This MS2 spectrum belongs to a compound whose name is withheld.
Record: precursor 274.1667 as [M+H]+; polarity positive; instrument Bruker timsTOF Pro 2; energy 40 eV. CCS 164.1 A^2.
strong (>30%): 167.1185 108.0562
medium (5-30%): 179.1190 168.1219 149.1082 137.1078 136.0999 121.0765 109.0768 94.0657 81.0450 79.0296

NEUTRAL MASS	273.1590
PRECURSOR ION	C14H20N5O+
FRAGMENTS	167.1185 C9H15N2O+; 149.1082 C9H13N2+; 137.1078 C8H13N2+; 121.0765 C7H9N2+; 109.0768 C6H9N2+; 108.0562 C5H6N3+; 94.0657 C6H8N+; 79.0296 C4H3N2+
FORMULA	C14H19N5O
RDBE	8
GROUPS	aniline nitrogen; pyrazole
SMILES	CCn1cc(C2OCCC2CNc2cnccn2)cn1
